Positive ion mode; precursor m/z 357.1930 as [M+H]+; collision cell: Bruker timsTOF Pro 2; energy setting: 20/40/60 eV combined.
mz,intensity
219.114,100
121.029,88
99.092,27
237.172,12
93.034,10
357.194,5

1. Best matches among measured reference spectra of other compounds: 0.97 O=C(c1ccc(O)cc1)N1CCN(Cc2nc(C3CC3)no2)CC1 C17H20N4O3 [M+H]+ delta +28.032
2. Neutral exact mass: 356.1848
3. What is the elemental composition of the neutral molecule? C19H24N4O3
4. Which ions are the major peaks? 237.172 C12H21N4O+; 219.114 C12H15N2O2+; 121.029 C7H5O2+; 99.092 C5H11N2+; 93.034 C6H5O+
5. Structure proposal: O=C(c1ccc(O)cc1)N1CCN(Cc2nc(C3CCCC3)no2)CC1
